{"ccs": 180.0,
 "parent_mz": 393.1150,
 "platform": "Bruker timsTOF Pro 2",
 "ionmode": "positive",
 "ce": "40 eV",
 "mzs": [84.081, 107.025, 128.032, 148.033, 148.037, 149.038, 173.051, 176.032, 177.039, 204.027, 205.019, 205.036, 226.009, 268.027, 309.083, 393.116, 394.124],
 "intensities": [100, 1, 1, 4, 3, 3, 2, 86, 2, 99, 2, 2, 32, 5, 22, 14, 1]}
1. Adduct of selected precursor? [M+Na]+
2. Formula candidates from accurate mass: C23H24Cl2 (+0.7 ppm), C16H17F3N4O3 (+1.4 ppm), C14H28ClN2O3PS (+3.0 ppm), C16H20F2N4O2S (-4.7 ppm), C10H20ClFN8O4 (-6.0 ppm); 113 CHNOPSFCl formulas within 10 ppm
3. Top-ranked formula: C16H17F3N4O3
4. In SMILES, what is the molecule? C(F)(F)(F)c1cccn(CC(=O)N2CCCCC2c2noc(C)n2)c1=O
